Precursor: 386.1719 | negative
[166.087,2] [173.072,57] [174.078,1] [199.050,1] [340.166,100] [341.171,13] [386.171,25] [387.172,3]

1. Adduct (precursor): [M+HCOO]-
2. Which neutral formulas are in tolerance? C19H23N3O3 (-0.7 ppm), C14H32ClN3S2 (+3.2 ppm), C18H28ClNO3 (-6.1 ppm), C13H25F2N3O5 (-7.4 ppm), C10H28N7O2PS (-7.6 ppm); 43 CHNOPSFCl formulas within 10 ppm
3. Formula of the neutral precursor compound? C19H23N3O3
4. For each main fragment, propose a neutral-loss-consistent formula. 340.166 C19H22N3O3-; 173.072 C10H9N2O-
5. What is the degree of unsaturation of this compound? 10
6. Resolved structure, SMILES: O=C(NCc1coc(-c2ccccc2)n1)NC1C2CCC(C2)C1CO
7. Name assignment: 3-[3-(hydroxymethyl)bicyclo[2.2.1]heptan-2-yl]-1-[(2-phenyl-1,3-oxazol-4-yl)methyl]urea
8. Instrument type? Bruker timsTOF Pro 2
9. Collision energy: 20 eV
10. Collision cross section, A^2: 201.6
